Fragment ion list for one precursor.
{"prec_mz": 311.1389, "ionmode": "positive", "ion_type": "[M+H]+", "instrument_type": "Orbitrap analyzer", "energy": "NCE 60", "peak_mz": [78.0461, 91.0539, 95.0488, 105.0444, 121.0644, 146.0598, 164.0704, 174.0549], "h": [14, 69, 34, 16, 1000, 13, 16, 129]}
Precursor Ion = C18H19N2O3+
Fragments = 174.0549 C10H8NO2+; 121.0644 C8H9O+; 95.0488 C6H7O+; 91.0539 C7H7+
Formula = C18H18N2O3
Smiles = C(NC(=O)c1ccc2c(c1)CC(=O)N2C)c1ccc(OC)cc1
Name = N-[(4-METHOXYPHENYL)METHYL]-1-METHYL-2-OXO-2,3-DIHYDRO-1H-INDOLE-5-CARBOXAMIDE
